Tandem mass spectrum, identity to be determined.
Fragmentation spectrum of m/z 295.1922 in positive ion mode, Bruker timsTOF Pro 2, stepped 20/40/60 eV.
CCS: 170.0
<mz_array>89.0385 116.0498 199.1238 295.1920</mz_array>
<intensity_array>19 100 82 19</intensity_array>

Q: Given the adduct [M+H]+, what is the neutral mass? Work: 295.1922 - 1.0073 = 294.1849 Da.
16 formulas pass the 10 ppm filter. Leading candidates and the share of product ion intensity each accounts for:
C18H22N4 +1.6 ppm, 100%
C15H23FN4O -2.3 ppm, 59%
C8H20F2N10 +3.0 ppm, 41%
C10H26N6O2S +3.8 ppm, 41%
C15H26N4S -9.8 ppm, 59%
With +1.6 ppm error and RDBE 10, C18H22N4 fits the fragments better than the alternatives.
Main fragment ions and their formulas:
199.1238 C13H15N2+, loss of C5H8N2
116.0498 C8H6N+, loss of C10H17N3
89.0385 C7H5+, loss of C11H18N4
Fragment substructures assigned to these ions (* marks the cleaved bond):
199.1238 *CC1CCCN1Cc1cccc(C#N)c1
116.0498 *Cc1cccc(C#N)c1
89.0385 *Cc1cccc(*)c1
All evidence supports C18H22N4 with the connectivity Cc1cc(C)n(CC2CCCN2Cc2cccc(C#N)c2)n1.
